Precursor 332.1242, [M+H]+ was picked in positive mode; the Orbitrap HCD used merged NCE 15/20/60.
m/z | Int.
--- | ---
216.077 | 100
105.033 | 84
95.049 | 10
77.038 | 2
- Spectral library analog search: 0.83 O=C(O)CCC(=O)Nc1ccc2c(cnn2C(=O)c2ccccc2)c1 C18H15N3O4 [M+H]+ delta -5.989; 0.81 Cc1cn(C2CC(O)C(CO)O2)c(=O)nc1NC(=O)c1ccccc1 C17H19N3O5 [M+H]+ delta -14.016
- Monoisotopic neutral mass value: 331.1168
- Top-ranked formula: C16H17N3O5
- Composition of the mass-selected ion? C16H18N3O5+
- Which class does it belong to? Pyrimidine 2-deoxyribonucleosides
- Output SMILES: C(O)C1OC(n2ccc(NC(=O)c3ccccc3)nc2=O)CC1O
- Assigned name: N4-Benzoyl-2'-deoxycytidine
